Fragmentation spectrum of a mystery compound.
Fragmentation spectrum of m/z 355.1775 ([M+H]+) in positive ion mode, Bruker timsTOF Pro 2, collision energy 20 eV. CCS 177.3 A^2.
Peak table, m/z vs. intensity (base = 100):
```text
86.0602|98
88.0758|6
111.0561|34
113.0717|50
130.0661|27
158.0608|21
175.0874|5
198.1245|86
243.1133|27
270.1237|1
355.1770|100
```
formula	C19H22N4O3
groups	amide; nitrile; benzene ring; morpholine
smiles	CC(C)c1nnc(C2COCCN2C(=O)CCc2ccc(C#N)cc2)o1
